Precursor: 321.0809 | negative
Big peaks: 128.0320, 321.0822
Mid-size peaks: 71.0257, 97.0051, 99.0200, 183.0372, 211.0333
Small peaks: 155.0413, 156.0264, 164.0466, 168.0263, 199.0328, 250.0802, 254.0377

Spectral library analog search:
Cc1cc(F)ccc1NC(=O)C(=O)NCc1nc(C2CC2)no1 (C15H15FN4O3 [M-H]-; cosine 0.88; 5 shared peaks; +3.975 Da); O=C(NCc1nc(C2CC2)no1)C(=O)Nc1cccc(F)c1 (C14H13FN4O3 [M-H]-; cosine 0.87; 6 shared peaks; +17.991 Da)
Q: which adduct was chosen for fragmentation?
[M-H]-
Elemental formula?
C14H12F2N4O3
Elucidated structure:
O=C(NCc1nc(C2CC2)no1)C(=O)Nc1cc(F)cc(F)c1
MS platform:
Bruker timsTOF Pro 2
CE:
20 eV
CCS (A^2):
178.5
